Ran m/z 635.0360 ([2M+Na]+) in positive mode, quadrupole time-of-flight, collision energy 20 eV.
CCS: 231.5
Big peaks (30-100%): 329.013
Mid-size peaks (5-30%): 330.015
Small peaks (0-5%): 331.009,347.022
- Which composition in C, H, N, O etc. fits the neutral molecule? C14H11ClN2O2S
- Calculated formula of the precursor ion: C28H22Cl2N4NaO4S2+
